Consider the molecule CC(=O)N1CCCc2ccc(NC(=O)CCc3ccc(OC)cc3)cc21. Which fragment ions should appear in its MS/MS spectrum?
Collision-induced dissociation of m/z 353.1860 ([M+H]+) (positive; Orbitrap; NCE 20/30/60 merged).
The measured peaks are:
353.1853 Th / 53
335.1751 Th / 3
311.1752 Th / 36
191.1177 Th / 81
163.0865 Th / 3
149.1071 Th / 40
121.0753 Th / 19
121.0646 Th / 100
